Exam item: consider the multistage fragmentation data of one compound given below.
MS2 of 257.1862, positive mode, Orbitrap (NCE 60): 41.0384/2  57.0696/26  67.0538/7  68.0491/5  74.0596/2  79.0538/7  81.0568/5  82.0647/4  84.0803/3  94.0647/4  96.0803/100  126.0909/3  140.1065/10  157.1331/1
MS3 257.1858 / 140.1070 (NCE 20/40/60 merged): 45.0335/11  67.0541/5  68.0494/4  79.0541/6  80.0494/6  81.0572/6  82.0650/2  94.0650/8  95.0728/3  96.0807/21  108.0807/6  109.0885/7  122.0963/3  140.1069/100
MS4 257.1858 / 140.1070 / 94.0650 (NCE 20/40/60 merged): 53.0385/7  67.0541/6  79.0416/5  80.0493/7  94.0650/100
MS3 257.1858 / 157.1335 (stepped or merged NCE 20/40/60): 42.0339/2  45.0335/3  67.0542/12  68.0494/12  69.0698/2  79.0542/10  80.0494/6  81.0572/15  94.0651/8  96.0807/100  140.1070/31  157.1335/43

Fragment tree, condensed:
C13H25N2O3+, minus C5H11NO2 gives C8H14NO+, minus C2H6O gives C6H8N+
C13H25N2O3+, minus C5H8O2 gives C8H17N2O+
Ion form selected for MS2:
[M+H]+
MolecularFormula:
C13H24N2O3
Q: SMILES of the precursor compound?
CC(C)(C)OC(=O)N1CCC2(CC1)CNCCO2
